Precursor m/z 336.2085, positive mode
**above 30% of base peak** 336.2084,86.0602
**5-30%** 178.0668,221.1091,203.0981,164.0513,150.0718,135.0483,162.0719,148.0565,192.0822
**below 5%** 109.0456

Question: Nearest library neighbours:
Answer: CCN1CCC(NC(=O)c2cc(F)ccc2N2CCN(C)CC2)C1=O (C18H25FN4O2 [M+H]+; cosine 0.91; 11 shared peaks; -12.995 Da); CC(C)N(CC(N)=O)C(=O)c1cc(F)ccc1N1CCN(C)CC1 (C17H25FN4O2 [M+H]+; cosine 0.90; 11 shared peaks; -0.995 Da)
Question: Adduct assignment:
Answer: [M+H]+
Question: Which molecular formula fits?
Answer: C18H26FN3O2
Question: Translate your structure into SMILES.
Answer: CN1CCN(c2ccc(F)cc2C(=O)NC2CCC(O)CC2)CC1
Question: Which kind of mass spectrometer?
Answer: Bruker timsTOF Pro 2
Question: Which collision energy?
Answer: stepped 20/40/60 eV
Question: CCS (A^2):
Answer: 185.1
